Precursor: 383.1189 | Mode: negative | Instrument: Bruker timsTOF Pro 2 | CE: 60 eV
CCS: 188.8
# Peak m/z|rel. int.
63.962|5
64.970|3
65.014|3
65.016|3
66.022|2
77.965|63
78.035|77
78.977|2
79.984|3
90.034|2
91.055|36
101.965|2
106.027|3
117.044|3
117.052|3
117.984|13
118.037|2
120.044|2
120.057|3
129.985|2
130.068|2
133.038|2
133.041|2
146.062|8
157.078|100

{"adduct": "[M-H]-", "formula": "C19H20N4O3S", "smiles": "O=S(=O)(NC1CCOC1c1cccnc1)c1cnn(Cc2ccccc2)c1"}
